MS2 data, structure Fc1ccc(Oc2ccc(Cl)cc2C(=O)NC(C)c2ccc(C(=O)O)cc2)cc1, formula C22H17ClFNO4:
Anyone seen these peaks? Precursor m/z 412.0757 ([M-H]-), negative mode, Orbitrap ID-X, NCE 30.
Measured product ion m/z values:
111.025, 149
126.995, 92
154.990, 26
185.040, 47
214.103, 54
219.001, 57
221.017, 586
246.996, 162
256.053, 53
264.022, 98
274.063, 1000
350.073, 21
368.084, 74
412.073, 169
